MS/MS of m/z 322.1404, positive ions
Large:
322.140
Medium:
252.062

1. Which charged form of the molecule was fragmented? [M+H]+
2. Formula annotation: C16H23N3S2
3. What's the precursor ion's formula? C16H24N3S2+
4. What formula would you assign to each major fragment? 252.062 C11H14N3S2+
5. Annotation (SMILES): CC(C)CCSc1nc(N)c2c3c(sc2n1)CC(C)CC3
6. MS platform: Orbitrap ID-X
7. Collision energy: NCE 20
